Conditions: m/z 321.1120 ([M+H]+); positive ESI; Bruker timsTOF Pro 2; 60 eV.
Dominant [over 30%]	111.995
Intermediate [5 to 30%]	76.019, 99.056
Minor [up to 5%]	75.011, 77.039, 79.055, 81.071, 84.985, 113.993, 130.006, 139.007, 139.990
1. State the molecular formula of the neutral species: C15H17ClN4O2
2. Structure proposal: Cc1nnc(CC2CCC(NC(=O)c3ncccc3Cl)C2)o1
